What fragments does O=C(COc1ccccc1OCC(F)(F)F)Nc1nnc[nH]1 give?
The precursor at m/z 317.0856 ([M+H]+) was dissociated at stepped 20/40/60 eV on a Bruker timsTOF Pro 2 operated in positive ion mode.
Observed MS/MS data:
x 84.043 ab 42
x 85.051 ab 23 assignment C2H5N4+
x 97.051 ab 88 assignment C3H5N4+
x 111.030 ab 21 assignment C3H3N4O+
x 122.037 ab 17
x 125.046 ab 18 assignment C4H5N4O+
x 126.054 ab 19
x 317.086 ab 100 assignment C12H12F3N4O3+
Ion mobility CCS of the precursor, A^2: 160.1
